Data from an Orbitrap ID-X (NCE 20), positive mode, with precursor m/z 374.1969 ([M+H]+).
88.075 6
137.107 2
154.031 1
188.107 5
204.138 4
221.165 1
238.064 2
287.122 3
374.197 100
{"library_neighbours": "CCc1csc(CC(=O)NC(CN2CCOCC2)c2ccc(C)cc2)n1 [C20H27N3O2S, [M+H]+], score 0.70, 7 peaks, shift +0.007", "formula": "C22H23N5O", "fragments": "188.107 C12H14NO+", "smiles": "Cc1nc(NCc2cccc(N3CCCCC3=O)c2)cc(-c2ccccn2)n1"}
